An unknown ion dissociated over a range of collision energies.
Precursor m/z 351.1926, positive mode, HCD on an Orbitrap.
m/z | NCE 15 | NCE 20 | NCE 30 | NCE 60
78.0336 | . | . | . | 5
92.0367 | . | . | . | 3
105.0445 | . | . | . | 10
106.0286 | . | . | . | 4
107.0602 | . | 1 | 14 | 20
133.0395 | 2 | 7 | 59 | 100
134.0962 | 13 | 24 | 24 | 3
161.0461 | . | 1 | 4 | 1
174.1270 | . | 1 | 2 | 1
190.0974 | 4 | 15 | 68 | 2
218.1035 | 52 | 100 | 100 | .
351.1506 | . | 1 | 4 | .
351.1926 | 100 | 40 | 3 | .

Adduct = [M+H]+
Formula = C19H22N6O
Name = 3-methyl-N-[2-(1,2,3,4-tetrahydroisoquinolin-2-yl)propyl]-3H-[1,2,3]triazolo[4,5-b]pyridine-6-carboxamide
Smiles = CC(CNC(=O)c1cnc2c(c1)nnn2C)N1CCc2ccccc2C1
